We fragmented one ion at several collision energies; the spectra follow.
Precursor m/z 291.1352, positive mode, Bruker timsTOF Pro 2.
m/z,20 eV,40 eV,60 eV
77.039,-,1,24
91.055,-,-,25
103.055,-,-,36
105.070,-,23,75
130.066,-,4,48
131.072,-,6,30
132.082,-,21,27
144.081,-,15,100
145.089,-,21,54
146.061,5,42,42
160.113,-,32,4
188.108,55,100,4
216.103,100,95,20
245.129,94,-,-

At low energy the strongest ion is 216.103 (C13H14NO2+), but at high energy 144.081 (C10H10N+) outgrows it.
1. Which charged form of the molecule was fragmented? [M+H]+
2. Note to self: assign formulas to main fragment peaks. 245.129 C14H17N2O2+, 216.103 C13H14NO2+, 188.108 C12H14NO+, 160.113 C11H14N+, 146.061 C9H8NO+, 145.089 C10H11N+, 144.081 C10H10N+, 132.082 C9H10N+
3. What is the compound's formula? C15H18N2O4
4. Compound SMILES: Cc1cc(C)cc(N2CCC(C(=O)NCC(=O)O)C2=O)c1
